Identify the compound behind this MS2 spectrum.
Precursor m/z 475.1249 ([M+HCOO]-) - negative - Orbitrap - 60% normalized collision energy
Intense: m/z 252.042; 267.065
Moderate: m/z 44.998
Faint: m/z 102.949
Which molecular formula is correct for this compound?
C22H22O9
Proposed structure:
COc1ccc(-c2coc3cc(OC4OC(CO)C(O)C(O)C4O)ccc3c2=O)cc1
Compound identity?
Ononin
In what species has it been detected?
Trifolium pratense, Glycyrrhiza uralensis, Cicer arietinum, Ononis spinosa and others
